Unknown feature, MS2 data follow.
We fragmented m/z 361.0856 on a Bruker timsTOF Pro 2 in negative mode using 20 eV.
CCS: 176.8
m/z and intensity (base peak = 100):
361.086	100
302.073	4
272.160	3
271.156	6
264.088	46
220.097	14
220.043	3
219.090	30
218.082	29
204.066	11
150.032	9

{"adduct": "[M-H]-", "formula": "C17H18N2O5S", "smiles": "O=C(O)C1CCCN1C(=O)c1ccc(OCc2cscn2)c(OC)c1"}
